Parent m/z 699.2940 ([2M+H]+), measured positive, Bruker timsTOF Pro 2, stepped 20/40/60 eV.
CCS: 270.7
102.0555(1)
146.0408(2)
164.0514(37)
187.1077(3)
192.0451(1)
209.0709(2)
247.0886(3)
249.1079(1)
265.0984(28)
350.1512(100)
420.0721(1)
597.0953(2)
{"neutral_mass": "349.1438", "formula": "C17H20FN3O4", "smiles": "CC(C)NC(=O)OC1CN(C(=O)C2CC(=O)Nc3cc(F)ccc32)C1", "name": "1-(7-fluoro-2-oxo-1,2,3,4-tetrahydroquinoline-4-carbonyl)azetidin-3-yl N-(propan-2-yl)carbamate"}
